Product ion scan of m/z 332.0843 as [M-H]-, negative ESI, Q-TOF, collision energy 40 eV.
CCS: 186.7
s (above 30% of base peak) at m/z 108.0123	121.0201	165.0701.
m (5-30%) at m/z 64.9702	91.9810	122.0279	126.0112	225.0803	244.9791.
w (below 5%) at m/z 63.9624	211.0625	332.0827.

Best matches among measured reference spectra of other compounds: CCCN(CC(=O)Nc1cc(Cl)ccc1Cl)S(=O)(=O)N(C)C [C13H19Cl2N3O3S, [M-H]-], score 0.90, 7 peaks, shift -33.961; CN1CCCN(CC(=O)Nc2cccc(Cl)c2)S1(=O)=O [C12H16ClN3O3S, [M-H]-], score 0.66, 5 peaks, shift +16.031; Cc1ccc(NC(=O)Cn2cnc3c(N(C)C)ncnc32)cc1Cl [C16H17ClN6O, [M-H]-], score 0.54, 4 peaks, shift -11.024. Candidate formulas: C10H23NO7S2 (-0.1 ppm), C13H20ClN3O3S (+0.6 ppm), C10H21ClFN3O4S (-2.9 ppm); 74 CHNOPSFCl formulas within 10 ppm. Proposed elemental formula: C13H20ClN3O3S. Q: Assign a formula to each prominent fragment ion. 225.0803 C11H14ClN2O-; 165.0701 C5H13N2O2S-; 126.0112 C6H5ClN-; 122.0279 C3H8NO2S-; 121.0201 C3H7NO2S-; 108.0123 C2H6NO2S-; 91.9810 CH2NO2S-; 64.9702 HO2S-. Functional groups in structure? amide; sulfonamide; benzene ring; aryl chloride. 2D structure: CCCN(CC(=O)Nc1ccc(Cl)cc1)S(=O)(=O)N(C)C.
